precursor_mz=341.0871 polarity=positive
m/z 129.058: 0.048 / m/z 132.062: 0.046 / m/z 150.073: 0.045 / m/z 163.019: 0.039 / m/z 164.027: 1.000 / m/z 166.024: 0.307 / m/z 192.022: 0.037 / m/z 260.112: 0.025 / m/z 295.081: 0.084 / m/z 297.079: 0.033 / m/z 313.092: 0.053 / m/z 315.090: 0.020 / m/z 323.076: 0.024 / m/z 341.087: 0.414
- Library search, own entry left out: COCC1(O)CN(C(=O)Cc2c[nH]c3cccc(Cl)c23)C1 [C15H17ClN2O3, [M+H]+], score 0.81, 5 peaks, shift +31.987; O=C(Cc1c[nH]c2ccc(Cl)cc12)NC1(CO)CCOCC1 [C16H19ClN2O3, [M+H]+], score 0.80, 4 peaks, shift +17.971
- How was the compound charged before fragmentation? [M+H]+
- Formulas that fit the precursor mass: C8H17Cl2F3N6O (+1.5 ppm), C16H15ClF2N2O2 (+2.4 ppm), C16H12N4O5 (-2.8 ppm), C11H18ClFN4O3S (+7.7 ppm); 100 CHNOPSFCl formulas within 10 ppm
- What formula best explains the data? C16H15ClF2N2O2
- For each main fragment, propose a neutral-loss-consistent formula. 313.092 C15H16ClF2N2O+, 295.081 C15H14ClF2N2+, 129.058 C9H7N+
- Structure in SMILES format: O=C(c1ccnc2cc(Cl)ccc12)N1CCC(O)(C(F)F)CC1
- Title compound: 1-(7-chloroquinoline-4-carbonyl)-4-(difluoromethyl)piperidin-4-ol
- MS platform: Bruker timsTOF Pro 2
- CE: 40 eV
- Collision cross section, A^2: 177.6
